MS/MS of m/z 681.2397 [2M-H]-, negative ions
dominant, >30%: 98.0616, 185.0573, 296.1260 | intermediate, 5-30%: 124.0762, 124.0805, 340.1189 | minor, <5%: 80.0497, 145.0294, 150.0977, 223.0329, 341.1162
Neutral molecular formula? C17H18F3NO3
2D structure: O=C(O)C1(C(=O)N2CCC(c3ccccc3C(F)(F)F)C2)CCC1
Instrument: Bruker timsTOF Pro 2
Energy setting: 40 eV
CCS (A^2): 242.4
